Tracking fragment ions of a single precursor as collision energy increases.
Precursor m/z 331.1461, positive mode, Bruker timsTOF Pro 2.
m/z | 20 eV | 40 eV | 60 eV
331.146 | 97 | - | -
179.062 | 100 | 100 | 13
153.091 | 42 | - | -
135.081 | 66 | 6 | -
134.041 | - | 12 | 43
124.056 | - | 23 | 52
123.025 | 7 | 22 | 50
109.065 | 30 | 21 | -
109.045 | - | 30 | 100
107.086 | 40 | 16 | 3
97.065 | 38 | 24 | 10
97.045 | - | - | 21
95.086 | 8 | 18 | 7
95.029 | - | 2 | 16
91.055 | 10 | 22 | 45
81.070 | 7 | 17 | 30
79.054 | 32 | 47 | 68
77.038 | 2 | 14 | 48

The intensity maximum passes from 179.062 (C9H8FN2O+) at low energy to 109.045 (C7H6F+) at high energy.
Question: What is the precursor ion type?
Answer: [M+H]+
Question: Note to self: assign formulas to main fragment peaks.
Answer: 179.062 C9H8FN2O+; 153.091 C9H13O2+; 134.041 C8H5FN+; 109.065 C7H9O+; 109.045 C7H6F+; 107.086 C8H11+; 97.065 C6H9O+; 97.045 C6H6F+
Question: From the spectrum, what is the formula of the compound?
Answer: C18H19FN2O3
Question: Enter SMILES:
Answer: n1oc(-c2ccccc2F)cc1NC(=O)C1CC1C1CCOCC1
Question: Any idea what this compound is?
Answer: rac-(1R,2S)-N-[5-(2-fluorophenyl)-1,2-oxazol-3-yl]-2-(oxan-4-yl)cyclopropane-1-carboxamide
